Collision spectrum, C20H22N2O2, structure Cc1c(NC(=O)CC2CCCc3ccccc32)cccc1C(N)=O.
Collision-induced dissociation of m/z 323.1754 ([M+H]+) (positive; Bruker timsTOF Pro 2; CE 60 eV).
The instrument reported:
s (> 30 %): [91.0550 131.0860]
m (5–30 %): [93.0579 115.0549 116.0624 129.0705]
w (≤ 5 %): [77.0392 103.0549 106.0655 108.0813 128.0622]
